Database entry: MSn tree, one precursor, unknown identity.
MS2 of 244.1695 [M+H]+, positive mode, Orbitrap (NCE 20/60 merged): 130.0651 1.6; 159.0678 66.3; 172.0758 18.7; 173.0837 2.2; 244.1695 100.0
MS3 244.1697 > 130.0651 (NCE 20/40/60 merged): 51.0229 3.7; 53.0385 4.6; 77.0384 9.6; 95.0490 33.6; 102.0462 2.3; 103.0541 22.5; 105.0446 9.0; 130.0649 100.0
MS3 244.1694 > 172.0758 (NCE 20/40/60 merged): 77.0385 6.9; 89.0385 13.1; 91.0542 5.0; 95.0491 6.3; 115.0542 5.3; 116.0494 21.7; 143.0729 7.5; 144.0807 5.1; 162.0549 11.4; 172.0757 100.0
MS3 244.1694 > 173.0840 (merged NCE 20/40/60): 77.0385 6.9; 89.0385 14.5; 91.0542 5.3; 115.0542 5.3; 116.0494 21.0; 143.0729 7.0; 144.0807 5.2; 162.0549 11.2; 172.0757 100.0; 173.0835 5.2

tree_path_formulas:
C16H22NO+ -(C7H14O)-> C9H8N+
C16H22NO+ -(C5H12)-> C11H10NO+
C16H22NO+ -(C5H11)-> C11H11NO+
Chemical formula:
C16H21NO
What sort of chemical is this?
Quinolines and derivatives
Compound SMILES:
CCCCCCCc1cc(=O)c2ccccc2[nH]1
Name:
2-heptylquinolin-4(1H)-one
Which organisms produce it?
Ruta graveolens, Pseudomonas aeruginosa
